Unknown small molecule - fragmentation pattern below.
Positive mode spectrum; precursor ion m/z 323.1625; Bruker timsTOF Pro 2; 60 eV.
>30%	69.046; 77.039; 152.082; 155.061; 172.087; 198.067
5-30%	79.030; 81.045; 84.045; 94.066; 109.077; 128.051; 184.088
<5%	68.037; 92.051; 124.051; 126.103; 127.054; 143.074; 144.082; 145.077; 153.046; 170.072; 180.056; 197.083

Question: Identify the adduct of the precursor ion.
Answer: [M+H]+
Question: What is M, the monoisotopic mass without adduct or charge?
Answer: 322.1542
Question: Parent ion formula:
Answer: C17H19N6O+
Question: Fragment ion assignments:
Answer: 198.067 C11H8N3O+; 155.061 C10H7N2+; 152.082 C7H10N3O+
Question: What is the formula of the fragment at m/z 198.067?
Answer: C11H8N3O+
Question: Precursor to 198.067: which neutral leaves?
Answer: C6H11N3
Question: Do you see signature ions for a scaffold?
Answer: 77.039 = phenyl
Question: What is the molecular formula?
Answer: C17H18N6O
Question: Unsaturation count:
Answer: 12
Question: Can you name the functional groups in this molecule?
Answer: urea, benzene ring, imidazole
Question: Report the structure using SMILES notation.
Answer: O=C(NCCCn1ccnc1)Nc1ccc(-c2ccccc2)nn1
